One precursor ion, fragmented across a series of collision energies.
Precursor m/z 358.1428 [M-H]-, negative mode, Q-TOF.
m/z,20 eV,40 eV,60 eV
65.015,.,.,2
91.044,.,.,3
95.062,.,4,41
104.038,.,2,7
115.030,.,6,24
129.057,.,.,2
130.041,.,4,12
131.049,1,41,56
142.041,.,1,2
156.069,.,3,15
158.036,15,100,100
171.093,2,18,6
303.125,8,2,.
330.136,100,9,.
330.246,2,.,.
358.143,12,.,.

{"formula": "C19H17N7O", "smiles": "c1(-n2nc(C)cc2C)ccc(C(=O)Nc2ccc(-n3cnnn3)cc2)cc1"}
